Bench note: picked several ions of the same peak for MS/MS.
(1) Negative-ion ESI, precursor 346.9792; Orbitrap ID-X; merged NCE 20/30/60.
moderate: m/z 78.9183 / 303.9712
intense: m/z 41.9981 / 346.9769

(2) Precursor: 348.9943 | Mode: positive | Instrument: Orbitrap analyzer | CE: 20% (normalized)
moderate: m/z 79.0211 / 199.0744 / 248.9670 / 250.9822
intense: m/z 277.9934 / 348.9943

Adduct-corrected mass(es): 347.9865 from 346.9792 as [M-H]-, 347.9870 from 348.9943 as [M+H]+.
1. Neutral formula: C13H9BrN4O3
2. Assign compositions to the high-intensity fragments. from the [M+H]+ precursor, 277.9934 C11H9BrN3O+, 250.9822 C10H8BrN2O+, 248.9670 C10H6BrN2O+, 199.0744 C11H9N3O+
3. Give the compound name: Azumolene
4. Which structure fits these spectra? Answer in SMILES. O=C1CN(N=Cc2ncc(-c3ccc(Br)cc3)o2)C(=O)N1
